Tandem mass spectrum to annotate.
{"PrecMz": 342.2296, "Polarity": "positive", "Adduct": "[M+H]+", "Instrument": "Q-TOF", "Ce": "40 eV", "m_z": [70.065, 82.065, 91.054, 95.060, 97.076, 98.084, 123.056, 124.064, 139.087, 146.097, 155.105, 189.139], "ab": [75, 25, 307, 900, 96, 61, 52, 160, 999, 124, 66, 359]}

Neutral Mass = 341.2216
Precursor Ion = C19H28N5O+
Fragments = 189.139 C12H17N2+, 146.097 C10H12N+, 139.087 C7H11N2O+, 95.060 C5H7N2+, 91.054 C7H7+
Diagnostic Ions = 91.054 = benzyl/tropylium
Formula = C19H27N5O
Rdbe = 9
Groups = amide; tertiary amine; benzene ring; piperazine; pyrazole
Smiles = CN(Cc1cnn(C)c1)C(=O)CN1CCN(Cc2ccccc2)CC1
Name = 2-(4-benzylpiperazin-1-yl)-N-methyl-N-[(1-methyl-1H-pyrazol-4-yl)methyl]acetamide
